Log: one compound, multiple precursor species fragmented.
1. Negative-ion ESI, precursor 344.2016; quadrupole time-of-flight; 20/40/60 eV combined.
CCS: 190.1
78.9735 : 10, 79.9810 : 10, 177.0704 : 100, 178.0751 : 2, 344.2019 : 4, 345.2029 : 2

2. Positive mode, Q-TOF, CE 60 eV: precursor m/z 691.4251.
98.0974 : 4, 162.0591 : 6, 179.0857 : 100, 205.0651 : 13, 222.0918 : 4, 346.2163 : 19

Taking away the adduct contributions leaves 345.2089 from 344.2016 as [M-H]-, 345.2089 from 691.4251 as [2M+H]+.
1. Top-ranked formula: C16H31N3O3S
2. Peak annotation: from the [M-H]- precursor, 177.0704 C6H13N2O2S-; 79.9810 H2NO2S-; 78.9735 HNO2S-
3. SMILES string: CC(CC1CCCCC1)NC(=O)N1CCC(CS(N)(=O)=O)CC1
